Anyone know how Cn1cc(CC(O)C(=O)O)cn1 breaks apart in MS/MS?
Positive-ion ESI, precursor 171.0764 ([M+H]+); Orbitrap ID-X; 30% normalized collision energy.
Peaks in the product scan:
s > 30 %:
111.055 [C5H7N2O+], 125.071 [C6H9N2O+]
m 5–30 %:
83.060 [C4H7N2+], 95.060 [C5H7N2+], 96.068 [C5H8N2+], 97.076 [C5H9N2+], 153.066 [C7H9N2O2+], 171.076 [C7H11N2O3+]
w ≤ 5 %:
56.049, 107.060 [C6H7N2+], 109.076 [C6H9N2+]
